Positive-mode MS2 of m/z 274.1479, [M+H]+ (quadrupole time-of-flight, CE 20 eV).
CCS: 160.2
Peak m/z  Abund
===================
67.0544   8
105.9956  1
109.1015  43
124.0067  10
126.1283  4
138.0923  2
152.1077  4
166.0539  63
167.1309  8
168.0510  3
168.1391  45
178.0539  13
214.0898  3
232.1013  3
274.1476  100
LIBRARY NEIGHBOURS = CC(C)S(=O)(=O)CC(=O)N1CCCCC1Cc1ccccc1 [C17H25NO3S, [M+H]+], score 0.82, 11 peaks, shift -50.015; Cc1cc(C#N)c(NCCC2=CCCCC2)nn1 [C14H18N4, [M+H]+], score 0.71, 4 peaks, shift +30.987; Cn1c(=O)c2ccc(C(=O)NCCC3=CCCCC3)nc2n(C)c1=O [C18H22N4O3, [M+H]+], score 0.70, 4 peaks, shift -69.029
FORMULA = C13H23NO3S
RDBE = 3
SMILES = CC(C)S(=O)(=O)CC(=O)N1CCCC2CCCC21
NAME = 1-{octahydro-1H-cyclopenta[b]pyridin-1-yl}-2-(propane-2-sulfonyl)ethan-1-one
